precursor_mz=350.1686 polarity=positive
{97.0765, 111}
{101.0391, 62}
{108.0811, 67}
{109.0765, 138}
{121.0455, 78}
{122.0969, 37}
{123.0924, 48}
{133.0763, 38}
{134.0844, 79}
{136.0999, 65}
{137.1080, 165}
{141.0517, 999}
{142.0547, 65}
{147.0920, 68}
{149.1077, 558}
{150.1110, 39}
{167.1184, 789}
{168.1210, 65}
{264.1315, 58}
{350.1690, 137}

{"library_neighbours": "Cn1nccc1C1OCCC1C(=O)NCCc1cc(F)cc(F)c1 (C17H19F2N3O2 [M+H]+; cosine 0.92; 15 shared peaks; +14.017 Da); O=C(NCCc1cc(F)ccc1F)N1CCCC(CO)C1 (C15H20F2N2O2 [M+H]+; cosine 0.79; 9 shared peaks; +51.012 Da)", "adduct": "[M+H]+", "formula": "C18H21F2N3O2", "fragments": "167.1184 C9H15N2O+, 149.1077 C9H13N2+, 141.0517 C8H7F2+, 109.0765 C6H9N2+, 97.0765 C5H9N2+", "smiles": "Cc1c(C2OCCC2C(=O)NCCc2ccc(F)c(F)c2)cnn1C", "instrument": "Bruker timsTOF Pro 2", "collision_energy": "40 eV", "ccs": "169.6"}
